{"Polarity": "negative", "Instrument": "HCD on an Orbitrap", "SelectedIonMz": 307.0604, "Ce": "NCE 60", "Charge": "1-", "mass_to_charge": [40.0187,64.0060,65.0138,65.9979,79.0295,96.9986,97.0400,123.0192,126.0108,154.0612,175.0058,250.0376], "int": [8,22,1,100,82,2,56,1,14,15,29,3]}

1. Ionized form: [M-H]-
2. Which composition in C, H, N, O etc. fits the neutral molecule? C13H13ClN4O3
3. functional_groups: urea, benzene ring, pyrimidine, aryl chloride
4. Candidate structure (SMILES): Cn1c(NC(=O)Nc2cccc(Cl)c2)cc(=O)n(C)c1=O
5. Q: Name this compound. N-(3-chlorophenyl)-N'-(1,3-dimethyl-2,6-dioxo-1,2,3,6-tetrahydro-4-pyrimidinyl)urea
